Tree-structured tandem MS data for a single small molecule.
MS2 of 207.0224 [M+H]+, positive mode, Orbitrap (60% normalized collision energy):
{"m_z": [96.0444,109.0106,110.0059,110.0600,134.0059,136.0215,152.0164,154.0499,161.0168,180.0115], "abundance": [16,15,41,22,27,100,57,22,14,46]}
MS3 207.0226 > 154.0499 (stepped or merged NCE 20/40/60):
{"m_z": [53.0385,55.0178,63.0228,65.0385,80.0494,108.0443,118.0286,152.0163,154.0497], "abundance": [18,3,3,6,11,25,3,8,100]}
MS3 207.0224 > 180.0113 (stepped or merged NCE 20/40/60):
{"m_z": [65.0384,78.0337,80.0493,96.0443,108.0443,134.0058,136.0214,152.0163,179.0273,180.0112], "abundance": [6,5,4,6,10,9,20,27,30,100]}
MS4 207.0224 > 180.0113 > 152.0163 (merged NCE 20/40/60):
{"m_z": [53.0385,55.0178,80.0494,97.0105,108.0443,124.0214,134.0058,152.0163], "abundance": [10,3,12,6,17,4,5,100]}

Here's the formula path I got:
C9H7N2O2S+ -(CHN)-> C8H6NO2S+ -(CO)-> C7H6NOS+
Question: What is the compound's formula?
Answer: C9H6N2O2S
Question: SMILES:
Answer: n1cc(C(=O)O)ccc1-c1cscn1
